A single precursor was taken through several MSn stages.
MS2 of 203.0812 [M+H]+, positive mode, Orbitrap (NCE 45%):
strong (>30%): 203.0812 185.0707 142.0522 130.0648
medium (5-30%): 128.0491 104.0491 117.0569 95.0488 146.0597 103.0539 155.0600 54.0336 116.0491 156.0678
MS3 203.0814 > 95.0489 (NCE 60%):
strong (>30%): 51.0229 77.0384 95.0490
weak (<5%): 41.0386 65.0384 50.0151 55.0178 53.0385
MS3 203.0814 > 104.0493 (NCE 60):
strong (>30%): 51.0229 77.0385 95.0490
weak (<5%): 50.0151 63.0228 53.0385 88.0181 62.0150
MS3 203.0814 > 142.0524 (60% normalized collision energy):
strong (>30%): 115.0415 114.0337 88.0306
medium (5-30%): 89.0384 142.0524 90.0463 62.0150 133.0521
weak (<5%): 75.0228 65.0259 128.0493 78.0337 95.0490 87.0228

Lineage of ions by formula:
C11H11N2O2+ -(C2H5O2)-> C9H6N2+
Which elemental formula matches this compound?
C11H10N2O2
Structural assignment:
Cc1cn(-c2ccccc2)nc1C(=O)O
